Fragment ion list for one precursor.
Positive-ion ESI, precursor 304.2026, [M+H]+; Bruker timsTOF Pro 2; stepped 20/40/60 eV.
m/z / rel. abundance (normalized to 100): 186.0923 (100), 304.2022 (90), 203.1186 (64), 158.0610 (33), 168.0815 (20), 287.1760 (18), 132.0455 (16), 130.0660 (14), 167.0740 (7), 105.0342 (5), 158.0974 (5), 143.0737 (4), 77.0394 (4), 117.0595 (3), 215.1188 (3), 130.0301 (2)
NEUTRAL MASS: 303.1947
PRECURSOR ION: C17H26N3O2+
FRAGMENTS: 203.1186 C12H15N2O+, 186.0923 C12H12NO+, 158.0610 C10H8NO+
DIAGNOSTIC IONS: 105.0342 = benzoyl, 77.0394 = phenyl
FORMULA: C17H25N3O2
RDBE: 7
GROUPS: amide; secondary amine; aniline nitrogen; benzene ring; piperidine
SMILES: CC1(CNC2CCCN(c3ccccc3C(N)=O)C2)COC1
NAME: 2-(3-{[(3-methyloxetan-3-yl)methyl]amino}piperidin-1-yl)benzamide
